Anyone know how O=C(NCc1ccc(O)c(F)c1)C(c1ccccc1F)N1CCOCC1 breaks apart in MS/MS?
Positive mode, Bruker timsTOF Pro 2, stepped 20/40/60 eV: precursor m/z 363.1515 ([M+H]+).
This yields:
- SMALL PEAKS, ≤ 5 %: 150.0718, 77.0391, 171.0608, 239.1196, 140.0508
- MID-SIZE PEAKS, 5–30 %: 125.0402, 123.0608, 103.0547, 124.0569, 109.0453, 219.0622
- BIG PEAKS, > 30 %: 194.0980, 363.1524
CCS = 184.4
